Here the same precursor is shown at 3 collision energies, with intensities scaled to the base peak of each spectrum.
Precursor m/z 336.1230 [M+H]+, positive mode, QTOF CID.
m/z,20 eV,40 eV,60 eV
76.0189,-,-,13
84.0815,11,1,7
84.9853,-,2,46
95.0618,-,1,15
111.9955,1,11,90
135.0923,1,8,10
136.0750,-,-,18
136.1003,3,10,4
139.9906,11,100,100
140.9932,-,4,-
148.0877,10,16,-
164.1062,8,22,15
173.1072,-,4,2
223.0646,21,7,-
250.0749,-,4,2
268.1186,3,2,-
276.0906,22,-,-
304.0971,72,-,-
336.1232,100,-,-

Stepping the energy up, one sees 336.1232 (C15H19ClN5O2+) lose its lead to 139.9906 (C6H3ClNO+).
Fragments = 304.0971 C14H15ClN5O+; 223.0646 C11H12ClN2O+; 148.0877 C8H10N3+; 139.9906 C6H3ClNO+; 111.9955 C5H3ClN+; 84.0815 C5H10N+; 76.0189 C5H2N+
Formula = C15H18ClN5O2
Smiles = COCc1n[nH]c(C2CCCCN2C(=O)c2ccncc2Cl)n1
